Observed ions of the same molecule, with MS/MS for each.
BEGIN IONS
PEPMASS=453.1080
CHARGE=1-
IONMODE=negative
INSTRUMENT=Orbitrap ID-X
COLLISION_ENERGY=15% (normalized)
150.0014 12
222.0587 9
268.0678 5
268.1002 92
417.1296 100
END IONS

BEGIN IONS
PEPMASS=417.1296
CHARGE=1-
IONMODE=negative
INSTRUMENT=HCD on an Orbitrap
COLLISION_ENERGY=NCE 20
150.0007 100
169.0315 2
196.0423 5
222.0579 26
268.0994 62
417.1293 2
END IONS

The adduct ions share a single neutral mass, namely 418.1386 from 453.1080 as [M+Cl]-, 418.1369 from 417.1296 as [M-H]-.
1. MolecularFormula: C21H26N2O3S2
2. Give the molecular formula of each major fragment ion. from the [M+Cl]- precursor, 417.1296 C21H25N2O3S2-, 268.1002 C13H18NO3S-, 222.0587 C11H12NO2S-, 150.0014 C7H4NOS-
3. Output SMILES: CCOC(=O)c1c(NC(=S)NCc2ccccc2)sc2c1CC(C)(CC)OC2
4. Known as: ethyl 2-(benzylcarbamothioylamino)-5-ethyl-5-methyl-4,7-dihydrothieno[2,3-c]pyran-3-carboxylate
